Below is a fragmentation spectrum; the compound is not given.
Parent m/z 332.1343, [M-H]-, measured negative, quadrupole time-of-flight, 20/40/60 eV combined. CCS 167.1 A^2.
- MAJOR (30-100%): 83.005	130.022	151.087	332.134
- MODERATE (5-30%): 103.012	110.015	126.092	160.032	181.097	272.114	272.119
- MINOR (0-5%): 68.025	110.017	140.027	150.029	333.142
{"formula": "C13H18F3N5O2", "smiles": "CN1CCCCC(C(=O)NCC(n2cncn2)C(F)(F)F)C1=O", "name": "1-methyl-2-oxo-N-[3,3,3-trifluoro-2-(1H-1,2,4-triazol-1-yl)propyl]azepane-3-carboxamide"}
